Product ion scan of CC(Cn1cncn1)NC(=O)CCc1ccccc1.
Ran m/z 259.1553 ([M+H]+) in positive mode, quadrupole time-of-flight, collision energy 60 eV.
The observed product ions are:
Dominant (>30%): 91.056 [C7H7+]
Intermediate (5-30%): 105.071 [C8H9+], 77.040 [C6H5+], 103.055 [C8H7+], 79.056 [C6H7+]
Minor (<5%): 84.046 [C4H6NO+]
CCS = 153.8
